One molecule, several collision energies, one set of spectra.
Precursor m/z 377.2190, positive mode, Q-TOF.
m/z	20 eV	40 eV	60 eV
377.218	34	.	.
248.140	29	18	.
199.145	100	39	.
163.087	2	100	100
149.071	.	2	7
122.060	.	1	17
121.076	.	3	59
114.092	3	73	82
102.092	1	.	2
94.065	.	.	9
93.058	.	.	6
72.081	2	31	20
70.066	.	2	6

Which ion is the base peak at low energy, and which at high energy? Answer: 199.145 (C10H19N2O2+) and 163.087 (C9H11N2O+), respectively.
- Give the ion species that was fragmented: [M+H]+
- Which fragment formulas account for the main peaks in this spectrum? 248.140 C13H18N3O2+, 199.145 C10H19N2O2+, 163.087 C9H11N2O+, 122.060 C7H8NO+, 121.076 C7H9N2+, 114.092 C6H12NO+, 72.081 C4H10N+
- What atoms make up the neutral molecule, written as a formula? C19H28N4O4
- SMILES: CCN(CC(=O)Nc1ccc(NC(C)=O)cc1)CC(=O)N1CCOC(C)C1
